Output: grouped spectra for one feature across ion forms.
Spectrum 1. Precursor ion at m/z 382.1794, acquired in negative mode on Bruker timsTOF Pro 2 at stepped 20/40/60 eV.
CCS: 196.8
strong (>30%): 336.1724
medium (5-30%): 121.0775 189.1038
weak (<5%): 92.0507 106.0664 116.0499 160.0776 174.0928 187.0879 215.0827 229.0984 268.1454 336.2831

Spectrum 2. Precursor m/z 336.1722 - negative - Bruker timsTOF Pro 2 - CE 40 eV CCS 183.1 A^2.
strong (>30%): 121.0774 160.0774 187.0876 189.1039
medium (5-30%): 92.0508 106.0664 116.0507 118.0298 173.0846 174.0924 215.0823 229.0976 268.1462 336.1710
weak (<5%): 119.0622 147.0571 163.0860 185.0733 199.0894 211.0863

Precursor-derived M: 337.1812 from 382.1794 as [M+HCOO]-, 337.1795 from 336.1722 as [M-H]-.
FORMULA: C20H23N3O2
FRAGMENTS: from the [M-H]- precursor, 189.1039 C11H13N2O-, 187.0876 C11H11N2O-, 160.0774 C10H10NO-, 121.0774 C7H9N2-, 106.0664 C7H8N-
SMILES: Cc1ccccc1NCC(=O)NCc1cccc(NC(=O)C2CC2)c1
